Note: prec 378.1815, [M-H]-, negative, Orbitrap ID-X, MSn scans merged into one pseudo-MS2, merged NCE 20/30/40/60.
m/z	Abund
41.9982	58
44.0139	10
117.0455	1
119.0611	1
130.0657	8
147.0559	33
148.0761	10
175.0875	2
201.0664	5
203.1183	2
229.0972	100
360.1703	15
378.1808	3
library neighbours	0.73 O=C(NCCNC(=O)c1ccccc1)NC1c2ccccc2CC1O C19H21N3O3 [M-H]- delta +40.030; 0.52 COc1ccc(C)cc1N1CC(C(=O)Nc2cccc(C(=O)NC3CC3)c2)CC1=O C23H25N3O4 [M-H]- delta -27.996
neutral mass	379.1896
candidate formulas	C10H25F4N9S (-0.5 ppm), C22H25N3O3 (-2.1 ppm), C15H30F4NO3P (-3.1 ppm), C18H21N9O (+4.9 ppm); 29 CHNOPSFCl formulas within 5 ppm
formula	C22H25N3O3
groups	amide, alcohol, urea, benzene ring
smiles	O=C(NCc1cccc(NC(=O)C2CCC2)c1)NC1c2ccccc2CC1O
